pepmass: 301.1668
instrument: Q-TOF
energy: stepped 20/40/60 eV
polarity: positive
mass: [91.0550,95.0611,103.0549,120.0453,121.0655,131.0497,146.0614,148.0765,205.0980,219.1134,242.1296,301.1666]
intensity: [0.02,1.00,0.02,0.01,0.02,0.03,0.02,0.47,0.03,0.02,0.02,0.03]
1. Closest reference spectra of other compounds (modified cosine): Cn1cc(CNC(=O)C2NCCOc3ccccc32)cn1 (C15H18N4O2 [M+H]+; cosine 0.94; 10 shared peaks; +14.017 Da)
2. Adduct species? [M+H]+
3. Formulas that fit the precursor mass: C13H21FN4O3 (-0.8 ppm), C16H20N4O2 (+3.0 ppm), C8H25ClN8S (-5.4 ppm); 25 CHNOPSFCl formulas within 10 ppm
4. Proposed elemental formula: C16H20N4O2
5. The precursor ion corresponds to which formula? C16H21N4O2+
6. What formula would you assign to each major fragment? 205.0980 C11H13N2O2+; 148.0765 C9H10NO+; 131.0497 C9H7O+; 95.0611 C5H7N2+
7. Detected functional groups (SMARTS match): amide, secondary amine, benzene ring, pyrazole
8. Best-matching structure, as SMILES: CN(Cc1cnn(C)c1)C(=O)C1NCCOc2ccccc21
9. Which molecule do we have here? N-methyl-N-[(1-methyl-1H-pyrazol-4-yl)methyl]-2,3,4,5-tetrahydro-1,4-benzoxazepine-5-carboxamide
